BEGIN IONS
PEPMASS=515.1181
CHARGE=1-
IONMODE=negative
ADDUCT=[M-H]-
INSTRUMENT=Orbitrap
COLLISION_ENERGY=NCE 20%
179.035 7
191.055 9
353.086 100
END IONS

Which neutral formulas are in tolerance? C19H25FN6O6S2 (-1.4 ppm), C25H24O12 (-2.7 ppm), C18H30Cl2F4N2O4S (+2.8 ppm), C14H29Cl2F2N6O6P (+4.4 ppm); 285 CHNOPSFCl formulas within 5 ppm. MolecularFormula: C25H24O12. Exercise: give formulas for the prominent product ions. 353.086 C16H17O9-, 191.055 C7H11O6-, 179.035 C9H7O4-. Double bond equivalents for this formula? 14. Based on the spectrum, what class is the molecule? Alcohols and polyols. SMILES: O=C(C=Cc1ccc(O)c(O)c1)OC1CC(O)(C(=O)O)CC(OC(=O)C=Cc2ccc(O)c(O)c2)C1O. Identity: Dicaffeoylquinic acid. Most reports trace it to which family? Asteraceae.
